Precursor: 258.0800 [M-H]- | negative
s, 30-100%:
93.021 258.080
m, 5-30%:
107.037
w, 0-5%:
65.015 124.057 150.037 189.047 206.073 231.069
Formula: C12H10FN5O
Fragments: 231.069 C11H8FN4O-, 124.057 C7H7FN-, 107.037 C4H3N4-
Groups: amide, nitrile, benzene ring, aryl fluoride
Name: 2-(3-cyano-4H-1,2,4-triazol-4-yl)-N-(3-fluoro-4-methylphenyl)acetamide
Smiles: Cc1ccc(NC(=O)Cn2cnnc2C#N)cc1F
Instrument: Bruker timsTOF Pro 2
Collision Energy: 20/40/60 eV combined
Ccs: 156.1
